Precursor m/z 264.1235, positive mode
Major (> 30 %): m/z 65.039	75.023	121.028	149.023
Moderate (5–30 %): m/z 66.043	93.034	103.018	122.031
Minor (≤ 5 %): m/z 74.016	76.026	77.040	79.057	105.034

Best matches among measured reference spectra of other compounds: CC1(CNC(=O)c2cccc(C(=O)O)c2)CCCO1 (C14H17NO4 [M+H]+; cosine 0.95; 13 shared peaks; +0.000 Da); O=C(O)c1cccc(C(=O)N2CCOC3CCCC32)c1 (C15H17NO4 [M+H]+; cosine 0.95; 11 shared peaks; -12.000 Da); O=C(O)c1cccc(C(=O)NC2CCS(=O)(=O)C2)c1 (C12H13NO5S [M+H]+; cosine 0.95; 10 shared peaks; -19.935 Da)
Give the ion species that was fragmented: [M+H]+
Possible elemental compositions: C14H17NO4 (+1.8 ppm), C15H13N5 (-3.3 ppm), C9H17F4NO3 (+6.7 ppm); 14 CHNOPSFCl formulas within 10 ppm
What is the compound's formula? C14H17NO4
Major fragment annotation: 149.023 C8H5O3+; 121.028 C7H5O2+; 103.018 C7H3O+; 93.034 C6H5O+; 75.023 C6H3+; 74.016 C6H2+; 65.039 C5H5+
Propose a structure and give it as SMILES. CC1(CNC(=O)c2ccc(C(=O)O)cc2)CCOC1
What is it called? 4-{[(3-methyloxolan-3-yl)methyl]carbamoyl}benzoic acid
MS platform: Bruker timsTOF Pro 2
Collision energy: 60 eV
CCS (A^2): 161.3
